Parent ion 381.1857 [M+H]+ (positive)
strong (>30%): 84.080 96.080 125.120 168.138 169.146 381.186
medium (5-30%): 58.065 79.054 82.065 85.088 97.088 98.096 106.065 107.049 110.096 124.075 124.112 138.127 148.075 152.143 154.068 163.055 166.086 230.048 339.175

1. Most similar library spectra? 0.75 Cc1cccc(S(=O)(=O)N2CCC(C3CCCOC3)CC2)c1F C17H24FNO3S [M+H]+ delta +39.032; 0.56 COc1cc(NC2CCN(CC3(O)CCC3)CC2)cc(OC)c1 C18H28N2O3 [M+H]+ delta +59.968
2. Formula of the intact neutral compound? C19H28N2O4S
3. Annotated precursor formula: C19H29N2O4S+
4. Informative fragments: 84.080 = tetrahydropyridinium (piperidine type)
5. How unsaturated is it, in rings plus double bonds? 7
6. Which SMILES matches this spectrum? O=C(C)Nc1cc(S(=O)(=O)N2CCCC(CC3CCOC3)C2)ccc1C
7. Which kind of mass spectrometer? Orbitrap ID-X
8. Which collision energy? NCE 20/30/60 merged
